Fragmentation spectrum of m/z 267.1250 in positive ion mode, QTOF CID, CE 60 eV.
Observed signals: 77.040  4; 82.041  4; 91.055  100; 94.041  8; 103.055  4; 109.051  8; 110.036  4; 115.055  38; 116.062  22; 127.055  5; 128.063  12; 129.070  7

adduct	[M+H]+
diagnostic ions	91.055 = benzyl/tropylium; 77.040 = phenyl
formula	C15H14N4O
groups	benzene ring, imidazole
smiles	c1ccc(C2CC2Cc2nc(-c3ncc[nH]3)no2)cc1
name	3-(1H-imidazol-2-yl)-5-{[(1S,2R)-2-phenylcyclopropyl]methyl}-1,2,4-oxadiazole
